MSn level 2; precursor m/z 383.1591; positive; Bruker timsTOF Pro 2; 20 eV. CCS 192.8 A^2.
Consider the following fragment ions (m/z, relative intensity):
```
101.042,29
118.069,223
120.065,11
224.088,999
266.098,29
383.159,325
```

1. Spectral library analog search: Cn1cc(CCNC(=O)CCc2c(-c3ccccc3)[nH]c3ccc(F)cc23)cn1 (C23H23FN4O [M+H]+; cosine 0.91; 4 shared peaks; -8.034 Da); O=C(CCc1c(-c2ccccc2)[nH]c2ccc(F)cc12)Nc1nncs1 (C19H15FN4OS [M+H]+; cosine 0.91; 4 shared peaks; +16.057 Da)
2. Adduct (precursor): [M+H]+
3. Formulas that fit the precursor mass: C22H23FN2OS (+0.8 ppm), C14H24F6N2OS (+1.2 ppm), C22H26N2S2 (-5.0 ppm), C17H29F2O3PS (-6.5 ppm); 108 CHNOPSFCl formulas within 10 ppm
4. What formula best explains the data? C22H23FN2OS
5. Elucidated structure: c1ccccc1-c1[nH]c2ccc(F)cc2c1CCC(=O)NC1CCSCC1
6. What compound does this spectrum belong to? 3-(5-fluoro-2-phenyl-1H-indol-3-yl)-N-(thian-4-yl)propanamide
